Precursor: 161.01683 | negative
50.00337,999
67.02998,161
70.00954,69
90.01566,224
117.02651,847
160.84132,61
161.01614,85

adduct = [M-H]-
neutral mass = 162.0241
candidate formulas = C5H4F2N2O2 (+0.1 ppm), C10H7Cl (+3.0 ppm), C6H8FO2P (-3.0 ppm); 4 CHNOPSFCl formulas within 5 ppm
formula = C5H4F2N2O2
fragments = 117.02651 C4H3F2N2-, 67.02998 C3H3N2-, 50.00337 C3N-
neutral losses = CO2 (carbon dioxide) to 117.02651
smiles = FC(F)n1nccc1C(=O)O
instrument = Orbitrap ID-X, MSn scans merged into one pseudo-MS2
collision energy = merged NCE 15/20/40/60
